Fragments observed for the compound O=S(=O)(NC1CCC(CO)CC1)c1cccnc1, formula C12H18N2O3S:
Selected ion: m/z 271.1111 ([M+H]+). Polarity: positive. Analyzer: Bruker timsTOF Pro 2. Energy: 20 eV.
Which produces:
{95.0858, 34}, {128.1075, 507}, {144.0117, 39}, {159.0227, 622}, {271.1113, 999}
